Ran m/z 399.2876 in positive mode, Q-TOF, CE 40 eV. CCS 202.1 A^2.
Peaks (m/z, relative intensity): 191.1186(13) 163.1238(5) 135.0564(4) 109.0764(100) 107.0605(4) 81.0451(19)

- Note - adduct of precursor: [M+H]+
- Provide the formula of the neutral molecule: C22H34N6O
- Major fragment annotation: 191.1186 C11H15N2O+, 109.0764 C6H9N2+, 81.0451 C4H5N2+
- Structure, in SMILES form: CCn1cc(CN2CCCN(C(=O)c3cnn(CC(C)C)c3C3CC3)CC2)cn1
- Compound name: 1-[5-cyclopropyl-1-(2-methylpropyl)-1H-pyrazole-4-carbonyl]-4-[(1-ethyl-1H-pyrazol-4-yl)methyl]-1,4-diazepane
